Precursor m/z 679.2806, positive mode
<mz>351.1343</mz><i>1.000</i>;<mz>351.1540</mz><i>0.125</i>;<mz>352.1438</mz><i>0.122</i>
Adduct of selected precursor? [2M+Na]+
Formula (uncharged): C16H17FN6O
Best-matching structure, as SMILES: c1(-n2cc(C(=O)Nc3cnn(C(C)(C)C)c3)nn2)ccc(F)cc1
Name: N-(1-tert-butyl-1H-pyrazol-4-yl)-1-(4-fluorophenyl)-1H-1,2,3-triazole-4-carboxamide
Instrument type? Bruker timsTOF Pro 2
Energy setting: 40 eV
CCS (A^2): 280.1
